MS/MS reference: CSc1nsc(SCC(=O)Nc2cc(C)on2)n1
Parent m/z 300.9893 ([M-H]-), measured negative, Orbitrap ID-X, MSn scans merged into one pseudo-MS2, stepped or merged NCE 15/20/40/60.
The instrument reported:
#mass,Abundance
57.9754,0.226
66.0097,0.297
67.0301,0.050
82.0298,0.052
95.0252,0.033
97.0407,0.033
97.9819,0.100
114.0130,0.068
122.0361,1.000
126.0020,0.057
162.9463,0.136
180.0112,0.075
227.0069,0.352
